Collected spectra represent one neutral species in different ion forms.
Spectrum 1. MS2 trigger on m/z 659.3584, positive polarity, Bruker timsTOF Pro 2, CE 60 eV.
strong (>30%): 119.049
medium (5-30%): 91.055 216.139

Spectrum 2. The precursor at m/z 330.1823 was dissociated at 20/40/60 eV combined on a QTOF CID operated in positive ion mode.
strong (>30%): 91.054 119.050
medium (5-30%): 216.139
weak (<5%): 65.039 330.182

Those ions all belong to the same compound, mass 329.1756 from 659.3584 as [2M+H]+, 329.1750 from 330.1823 as [M+H]+.
Predicted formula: C18H23N3O3. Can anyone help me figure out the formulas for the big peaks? from the [2M+H]+ precursor, 216.139 C14H18NO+, 119.049 C8H7O+, 91.055 C7H7+. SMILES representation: COCc1nc(C2CCCCCN2C(=O)c2cccc(C)c2)no1. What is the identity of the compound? 2-[5-(methoxymethyl)-1,2,4-oxadiazol-3-yl]-1-(3-methylbenzoyl)azepane.
